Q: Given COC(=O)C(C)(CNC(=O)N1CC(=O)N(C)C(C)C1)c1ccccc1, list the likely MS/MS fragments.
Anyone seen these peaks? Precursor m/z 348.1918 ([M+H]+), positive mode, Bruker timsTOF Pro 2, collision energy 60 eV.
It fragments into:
[70.0660, 4] C4H8N+, [72.0818, 4] C4H10N+, [91.0552, 4], [99.0923, 3] C5H11N2+, [100.0761, 3] C5H10NO+, [101.1086, 3] C5H13N2+, [115.0551, 7] C9H7+, [117.0708, 6] C9H9+, [121.0654, 4] C8H9O+, [127.0874, 100] C6H11N2O+, [129.1029, 3] C6H13N2O+, [142.0657, 4] C10H8N+
CCS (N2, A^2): 183.3
